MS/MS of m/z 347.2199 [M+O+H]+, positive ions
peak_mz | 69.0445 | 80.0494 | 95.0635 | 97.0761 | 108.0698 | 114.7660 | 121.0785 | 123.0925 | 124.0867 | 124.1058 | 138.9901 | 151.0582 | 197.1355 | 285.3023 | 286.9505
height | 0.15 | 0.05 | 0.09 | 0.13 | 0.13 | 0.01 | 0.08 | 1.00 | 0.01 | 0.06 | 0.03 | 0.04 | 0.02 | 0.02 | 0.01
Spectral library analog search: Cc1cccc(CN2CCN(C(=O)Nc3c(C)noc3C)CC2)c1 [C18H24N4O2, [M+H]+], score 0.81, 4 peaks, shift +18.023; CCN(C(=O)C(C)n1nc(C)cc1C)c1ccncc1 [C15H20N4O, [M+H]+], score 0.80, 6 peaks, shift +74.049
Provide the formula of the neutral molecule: C17H26N6O
Which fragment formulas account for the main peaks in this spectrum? 123.0925 C7H11N2+, 108.0698 C6H8N2+, 97.0761 C5H9N2+
Report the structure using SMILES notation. CCc1nn(C)cc1CN1CC(OC)CC1c1nnc2n1CCC2
Instrument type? Bruker timsTOF Pro 2
CE: 60 eV
